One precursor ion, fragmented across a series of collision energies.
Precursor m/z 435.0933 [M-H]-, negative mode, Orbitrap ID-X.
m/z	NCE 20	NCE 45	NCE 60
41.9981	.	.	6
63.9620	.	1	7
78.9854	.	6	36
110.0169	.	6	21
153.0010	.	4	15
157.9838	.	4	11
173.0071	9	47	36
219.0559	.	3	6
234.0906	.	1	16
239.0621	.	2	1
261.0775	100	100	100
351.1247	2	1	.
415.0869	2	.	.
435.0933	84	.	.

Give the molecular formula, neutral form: C22H17FN4O3S. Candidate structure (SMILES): CS(=O)(=O)c1ccc(F)c(C(=O)Nc2ccc(-c3nc(-c4ccccc4)n[nH]3)cc2)c1.
